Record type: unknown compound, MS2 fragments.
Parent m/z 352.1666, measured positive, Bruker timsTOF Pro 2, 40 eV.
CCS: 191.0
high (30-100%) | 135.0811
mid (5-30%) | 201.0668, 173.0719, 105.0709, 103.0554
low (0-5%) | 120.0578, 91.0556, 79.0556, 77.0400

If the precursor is [M+H]+, then M = 352.1666 - 1.0073 = 351.1593 Da.
52 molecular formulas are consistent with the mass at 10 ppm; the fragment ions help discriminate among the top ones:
C17H22FN3O4 -0.3 ppm, 100%
C13H21N9OS +1.0 ppm, 100%
C20H21N3O3 +2.9 ppm, 100%
C10H19F2N9O3 +4.1 ppm, 100%
C15H22ClN7O +5.4 ppm, 100%
Tie-break: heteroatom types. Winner C20H21N3O3 (+2.9 ppm, RDBE 12); runner-up C17H22FN3O4 needs more element kinds.
Here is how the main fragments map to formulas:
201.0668 C11H9N2O2+, loss of C9H13NO
173.0719 C10H9N2O+, loss of C10H13NO2
135.0811 C9H11O+, loss of C11H11N3O2
105.0709 C8H9+, loss of C12H13N3O3
103.0554 C8H7+, loss of C12H15N3O3
79.0556 C6H7+, loss of C14H15N3O3
Substructures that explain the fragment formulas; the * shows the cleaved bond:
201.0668 *C(=O)CCc1nc2ccccc2c(=O)[nH]1
173.0719 *CCc1nc2ccccc2c(=O)[nH]1
135.0811 *C(C)c1ccc(OC)cc1
105.0709 *c1ccc(C(*)C)cc1
These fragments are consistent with N-[1-(4-methoxyphenyl)ethyl]-3-(4-oxo-3,4-dihydroquinazolin-2-yl)propanamide, C20H21N3O3 (COc1ccc(C(C)NC(=O)CCc2nc3ccccc3c(=O)[nH]2)cc1).
